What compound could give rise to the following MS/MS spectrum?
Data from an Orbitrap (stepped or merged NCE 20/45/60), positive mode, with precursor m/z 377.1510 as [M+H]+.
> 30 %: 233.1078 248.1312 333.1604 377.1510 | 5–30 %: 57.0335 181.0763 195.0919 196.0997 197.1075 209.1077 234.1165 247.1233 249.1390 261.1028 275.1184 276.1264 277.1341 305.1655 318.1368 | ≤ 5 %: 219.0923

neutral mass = 376.1423
precursor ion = C22H21N2O4+
fragments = 333.1604 C21H21N2O2+, 248.1312 C17H16N2+, 233.1078 C16H13N2+
neutral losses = CO2 (carbon dioxide) to 333.1604
formula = C22H20N2O4
rdbe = 14
class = Alkaloids and derivatives > Camptothecins
groups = lactone, alcohol, benzene ring, pyridine
name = 7-Ethylcamptothecin
smiles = CCc1c2c(nc3ccccc13)-c1cc3c(c(=O)n1C2)COC(=O)C3(O)CC
